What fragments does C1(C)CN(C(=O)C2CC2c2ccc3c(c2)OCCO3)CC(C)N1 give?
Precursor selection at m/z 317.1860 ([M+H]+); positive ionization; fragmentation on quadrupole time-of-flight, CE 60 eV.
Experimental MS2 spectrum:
77.040	19
91.055	30
101.039	11
103.055	85
119.050	59
131.050	100
141.034	13
147.045	11
160.053	21
170.037	11
175.076	19
185.061	29
